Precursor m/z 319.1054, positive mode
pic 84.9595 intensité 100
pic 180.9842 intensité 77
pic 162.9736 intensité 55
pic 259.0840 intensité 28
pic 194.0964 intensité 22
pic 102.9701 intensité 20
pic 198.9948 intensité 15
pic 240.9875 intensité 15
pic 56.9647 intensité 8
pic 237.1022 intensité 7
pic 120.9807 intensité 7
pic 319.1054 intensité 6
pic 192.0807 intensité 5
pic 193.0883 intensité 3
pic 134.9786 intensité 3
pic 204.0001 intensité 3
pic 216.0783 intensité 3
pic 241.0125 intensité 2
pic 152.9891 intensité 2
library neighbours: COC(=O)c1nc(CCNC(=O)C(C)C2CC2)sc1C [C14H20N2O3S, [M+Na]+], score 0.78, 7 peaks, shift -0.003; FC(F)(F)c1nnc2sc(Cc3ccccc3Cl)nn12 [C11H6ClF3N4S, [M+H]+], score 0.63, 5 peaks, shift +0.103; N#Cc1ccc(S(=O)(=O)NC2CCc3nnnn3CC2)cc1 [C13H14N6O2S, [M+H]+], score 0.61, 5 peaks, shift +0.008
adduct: [M+Na]+
candidate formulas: C17H16N2O3 (+0.3 ppm), C9H18ClFN6O2 (-0.7 ppm), C10H22ClN4O2P (-2.4 ppm); 17 CHNOPSFCl formulas within 5 ppm
formula: C17H16N2O3
smiles: CC(=O)OC1Cc2ccccc2N(C(N)=O)c2ccccc21
name: Eslicarbazepine acetate
instrument: Orbitrap ID-X
collision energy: merged NCE 20/30/60
